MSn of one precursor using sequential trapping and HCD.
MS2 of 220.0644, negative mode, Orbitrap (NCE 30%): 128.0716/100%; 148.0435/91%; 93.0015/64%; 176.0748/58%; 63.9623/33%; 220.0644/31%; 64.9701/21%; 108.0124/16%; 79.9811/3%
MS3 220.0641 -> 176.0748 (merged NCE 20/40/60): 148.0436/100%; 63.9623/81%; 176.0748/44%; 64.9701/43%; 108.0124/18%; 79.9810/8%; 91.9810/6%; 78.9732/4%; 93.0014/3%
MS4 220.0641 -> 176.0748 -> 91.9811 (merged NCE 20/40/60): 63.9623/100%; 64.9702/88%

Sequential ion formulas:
C8H14NO4S- -(CO2)-> C7H14NO2S- -(C6H12)-> CH2NO2S-
Determine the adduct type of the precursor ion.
[M-H]-
Formula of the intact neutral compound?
C8H15NO4S
Q: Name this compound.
1-(ethylsulfonyl)piperidine-4-carboxylic acid
SMILES:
CCS(=O)(=O)N1CCC(C(=O)O)CC1
